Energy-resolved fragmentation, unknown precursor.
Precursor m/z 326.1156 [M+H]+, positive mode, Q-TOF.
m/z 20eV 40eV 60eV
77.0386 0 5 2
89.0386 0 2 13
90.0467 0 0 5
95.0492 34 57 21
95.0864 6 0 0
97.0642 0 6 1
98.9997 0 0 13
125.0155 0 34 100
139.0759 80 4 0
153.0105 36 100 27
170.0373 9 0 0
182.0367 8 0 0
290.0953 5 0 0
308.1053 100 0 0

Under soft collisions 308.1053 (C16H19ClNO3+) leads; under hard collisions 125.0155 (C7H6Cl+) leads.
Annotated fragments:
308.1053 C16H19ClNO3+, 153.0105 C8H6ClO+, 139.0759 C8H11O2+, 125.0155 C7H6Cl+, 95.0492 C6H7O+, 89.0386 C7H5+
Proposed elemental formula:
C16H20ClNO4
Which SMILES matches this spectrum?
C1CC(C(CNC(=O)c2cc(C)cc(Cl)c2)C(=O)O)CCO1
